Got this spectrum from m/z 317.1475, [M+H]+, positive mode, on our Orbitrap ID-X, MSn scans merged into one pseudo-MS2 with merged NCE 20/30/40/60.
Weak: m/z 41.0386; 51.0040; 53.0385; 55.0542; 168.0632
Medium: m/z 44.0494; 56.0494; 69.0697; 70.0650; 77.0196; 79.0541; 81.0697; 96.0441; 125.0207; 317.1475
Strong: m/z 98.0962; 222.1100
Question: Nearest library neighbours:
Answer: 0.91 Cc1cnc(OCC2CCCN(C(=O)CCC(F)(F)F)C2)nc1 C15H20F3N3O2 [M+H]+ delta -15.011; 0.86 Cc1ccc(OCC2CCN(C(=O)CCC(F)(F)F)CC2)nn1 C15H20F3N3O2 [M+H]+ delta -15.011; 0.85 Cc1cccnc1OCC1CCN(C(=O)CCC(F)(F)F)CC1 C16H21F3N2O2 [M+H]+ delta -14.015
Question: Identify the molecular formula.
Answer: C15H19F3N2O2
Question: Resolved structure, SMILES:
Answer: O=C(CCC(F)(F)F)N1CCCC(COc2ccncc2)C1
